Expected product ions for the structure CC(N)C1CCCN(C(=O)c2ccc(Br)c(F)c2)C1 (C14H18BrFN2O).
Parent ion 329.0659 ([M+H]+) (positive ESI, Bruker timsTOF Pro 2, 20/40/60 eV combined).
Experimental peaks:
Large, 30-100%: 200.936 [C7H3BrFO+],312.040 [C14H16BrFNO+],172.940 [C6H3BrF+] | Medium, 5-30%: 329.066 [C14H19BrFN2O+] | Small, 0-5%: 243.978 [C9H8BrFNO+],94.022 [C6H3F+]
Collision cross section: 169.4
